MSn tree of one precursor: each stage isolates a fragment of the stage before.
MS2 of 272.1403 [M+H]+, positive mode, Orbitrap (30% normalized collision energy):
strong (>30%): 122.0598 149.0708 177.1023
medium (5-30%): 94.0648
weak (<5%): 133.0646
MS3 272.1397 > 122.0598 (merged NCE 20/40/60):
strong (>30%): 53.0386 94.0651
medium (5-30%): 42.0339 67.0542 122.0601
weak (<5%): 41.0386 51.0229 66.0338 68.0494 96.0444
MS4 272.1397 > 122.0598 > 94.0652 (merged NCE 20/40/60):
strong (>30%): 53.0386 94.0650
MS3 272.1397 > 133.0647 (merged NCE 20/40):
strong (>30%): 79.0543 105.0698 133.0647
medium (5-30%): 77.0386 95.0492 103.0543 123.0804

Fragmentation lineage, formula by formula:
C15H18N3O2+ -(C8H10N2O)-> C7H8NO+ -(CO)-> C6H8N+
Q: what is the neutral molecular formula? C15H17N3O2. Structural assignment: CCN(C(=O)c1oc(C2CC2)nc1C)c1ccncc1.
